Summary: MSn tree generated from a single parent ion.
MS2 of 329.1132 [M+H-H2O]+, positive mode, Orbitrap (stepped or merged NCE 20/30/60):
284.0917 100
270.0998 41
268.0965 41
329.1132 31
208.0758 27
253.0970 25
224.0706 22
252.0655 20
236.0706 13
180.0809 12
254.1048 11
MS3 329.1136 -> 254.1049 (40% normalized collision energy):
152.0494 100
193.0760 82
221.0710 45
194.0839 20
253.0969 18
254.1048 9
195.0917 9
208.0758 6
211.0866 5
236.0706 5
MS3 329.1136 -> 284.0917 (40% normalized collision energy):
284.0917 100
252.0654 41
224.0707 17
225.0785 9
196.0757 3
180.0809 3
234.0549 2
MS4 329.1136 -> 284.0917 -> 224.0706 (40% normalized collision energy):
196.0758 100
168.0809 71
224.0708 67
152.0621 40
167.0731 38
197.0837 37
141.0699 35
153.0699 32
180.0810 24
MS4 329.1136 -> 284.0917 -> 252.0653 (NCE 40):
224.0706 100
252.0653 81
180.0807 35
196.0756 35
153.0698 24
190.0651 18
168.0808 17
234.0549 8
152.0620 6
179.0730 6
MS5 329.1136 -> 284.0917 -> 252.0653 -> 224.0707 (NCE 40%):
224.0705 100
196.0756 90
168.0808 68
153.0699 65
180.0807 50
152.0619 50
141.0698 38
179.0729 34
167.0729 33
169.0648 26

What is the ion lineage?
C17H17N2O5+ -(C2H3O3)-> C15H14N2O2+
C17H17N2O5+ -(CH3NO)-> C16H14NO4+ -(C2H4O2)-> C14H10NO2+
C17H17N2O5+ -(CH3NO)-> C16H14NO4+ -(CH4O)-> C15H10NO3+ -(CO)-> C14H10NO2+
What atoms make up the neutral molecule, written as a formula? C17H18N2O6
Which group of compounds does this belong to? Pyridines and derivatives / Hydropyridines
Structure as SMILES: COC(=O)C1=C(C)NC(C)=C(C(=O)OC)C1c1ccccc1[N+](=O)[O-]
Compound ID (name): nifedipine
